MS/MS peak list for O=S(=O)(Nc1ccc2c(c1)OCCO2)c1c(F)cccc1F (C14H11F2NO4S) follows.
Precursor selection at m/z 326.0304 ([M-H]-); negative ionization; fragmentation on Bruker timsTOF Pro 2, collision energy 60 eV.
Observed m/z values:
strong (>30%): 93.015 113.021 [C6H3F2-] 138.035 158.042 186.036 249.998 [C11H5FNO3S-]
medium (5-30%): 73.009 [C6H-] 113.025 166.030
weak (<5%): 108.024 111.025 113.028 134.026 160.022 164.050 222.002
Ion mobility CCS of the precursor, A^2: 168.7
